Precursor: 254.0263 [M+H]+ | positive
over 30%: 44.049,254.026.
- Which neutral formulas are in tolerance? C9H8ClN5S (+0.5 ppm), C8H10Cl2FN3O (+2.1 ppm), C6H9ClFN5OS (-4.0 ppm); 12 CHNOPSFCl formulas within 5 ppm
- Molecular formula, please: C9H8ClN5S
- Assigned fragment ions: 44.049 C2H6N+
- Likely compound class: Organoheterocyclic compounds / Benzothiadiazoles
- Which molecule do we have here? tizanidine
- Give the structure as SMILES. Clc1ccc2nsnc2c1NC1=NCCN1
- Which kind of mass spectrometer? Orbitrap ID-X
- Collision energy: 45% (normalized)
